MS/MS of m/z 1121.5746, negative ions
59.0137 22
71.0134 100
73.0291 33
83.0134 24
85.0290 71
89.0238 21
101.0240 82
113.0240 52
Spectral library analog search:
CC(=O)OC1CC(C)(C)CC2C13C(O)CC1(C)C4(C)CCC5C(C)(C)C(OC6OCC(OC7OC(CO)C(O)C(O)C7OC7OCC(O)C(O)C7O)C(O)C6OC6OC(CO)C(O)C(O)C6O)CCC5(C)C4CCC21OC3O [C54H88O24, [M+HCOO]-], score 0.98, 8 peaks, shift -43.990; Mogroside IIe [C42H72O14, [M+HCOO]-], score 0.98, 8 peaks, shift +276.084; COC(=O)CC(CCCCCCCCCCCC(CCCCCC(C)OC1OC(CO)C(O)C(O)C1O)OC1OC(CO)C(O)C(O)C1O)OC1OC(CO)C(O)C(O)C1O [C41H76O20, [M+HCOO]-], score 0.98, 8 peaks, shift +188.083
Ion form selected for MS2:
[M+HCOO]-
Q: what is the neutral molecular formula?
C53H88O22
Fragment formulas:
101.0240 C4H5O3-; 85.0290 C4H5O2-; 71.0134 C3H3O2-
Which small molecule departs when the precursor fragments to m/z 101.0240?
C50H84O21
Compound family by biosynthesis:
Terpenoids / Triterpenoids
Groups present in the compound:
alcohol, glycoside
What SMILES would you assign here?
CC1OC(OC2C(OC3COC(OC4CCC5(C)C(CCC6(C)C5CCC57OCC8(CCC(C)(CO)CC85)C(O)CC67C)C4(C)C)C(OC4OC(CO)C(O)C(O)C4O)C3O)OC(CO)C(O)C2O)C(O)C(O)C1O
Give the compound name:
ardisicrenoside A
Usual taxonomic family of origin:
Primulaceae
Instrument:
Orbitrap ID-X
Which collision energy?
merged NCE 15/20/60
